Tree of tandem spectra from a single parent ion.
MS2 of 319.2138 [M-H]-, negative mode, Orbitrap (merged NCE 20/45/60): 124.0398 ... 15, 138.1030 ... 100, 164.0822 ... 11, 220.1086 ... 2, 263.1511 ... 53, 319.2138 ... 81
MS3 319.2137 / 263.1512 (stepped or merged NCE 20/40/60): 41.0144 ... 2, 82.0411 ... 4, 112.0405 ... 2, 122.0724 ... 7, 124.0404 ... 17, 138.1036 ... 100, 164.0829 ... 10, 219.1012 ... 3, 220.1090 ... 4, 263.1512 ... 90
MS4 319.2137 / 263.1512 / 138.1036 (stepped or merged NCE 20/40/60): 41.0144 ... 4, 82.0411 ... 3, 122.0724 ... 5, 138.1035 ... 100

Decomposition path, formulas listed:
C17H27N4O2-, minus C4H8 gives C13H19N4O2-, minus C6H7NO2 gives C7H12N3-
Formula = C17H28N4O2
Smiles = CN1CC(C(=O)Nc2cc(C(C)(C)C)nn2C(C)(C)C)CC1=O
